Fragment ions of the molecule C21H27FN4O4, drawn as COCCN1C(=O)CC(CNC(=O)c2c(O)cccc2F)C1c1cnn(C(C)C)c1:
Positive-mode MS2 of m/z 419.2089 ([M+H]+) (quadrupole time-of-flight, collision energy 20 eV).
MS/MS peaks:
M/Z | Abundance | Ion
142.087 | 5 | C7H12NO2+
154.087 | 100 | 
232.145 | 9 | 
252.171 | 9 | 
264.171 | 39 | 
309.125 | 8 | C15H18FN2O4+
419.209 | 13 | C21H28FN4O4+
